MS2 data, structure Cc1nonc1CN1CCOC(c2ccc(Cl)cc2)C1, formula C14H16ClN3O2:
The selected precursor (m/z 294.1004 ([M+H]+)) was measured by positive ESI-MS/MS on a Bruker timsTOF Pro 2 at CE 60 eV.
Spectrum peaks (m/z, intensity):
103.0547 12 C8H7+
125.0157 10 C7H6Cl+
130.0657 100 C9H8N+
139.0315 5 C8H8Cl+
144.0815 5 C10H10N+
164.0270 22 C9H7ClN+
166.0427 14 C9H9ClN+
174.0919 5 C11H12NO+
